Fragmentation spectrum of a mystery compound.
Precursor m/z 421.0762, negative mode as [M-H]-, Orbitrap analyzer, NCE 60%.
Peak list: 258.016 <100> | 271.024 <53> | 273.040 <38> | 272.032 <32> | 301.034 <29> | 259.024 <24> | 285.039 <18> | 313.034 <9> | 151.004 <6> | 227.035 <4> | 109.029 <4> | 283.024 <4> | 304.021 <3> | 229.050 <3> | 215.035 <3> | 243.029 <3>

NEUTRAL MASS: 422.0849
PRECURSOR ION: C19H17O11-
FRAGMENTS: 301.034 C15H9O7-, 273.040 C14H9O6-, 272.032 C14H8O6-, 271.024 C14H7O6-, 258.016 C13H6O6-
DIAGNOSTIC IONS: 151.004 = flavonoid A-ring RDA ion (1,3A-)
FORMULA: C19H18O11
RDBE: 11
CLASS: 1-benzopyrans
NP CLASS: Shikimates and Phenylpropanoids > Xanthones > Plant xanthones
GROUPS: phenol; alcohol; benzene ring
SMILES: O=c1c2cc(O)c(O)cc2oc2c(C3OC(CO)C(O)C(O)C3O)c(O)cc(O)c12
NAME: Isomangiferin
REPORTED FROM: Iris domestica, Mangifera indica, Hypericum sikokumontanum, Hypericum maculatum and others
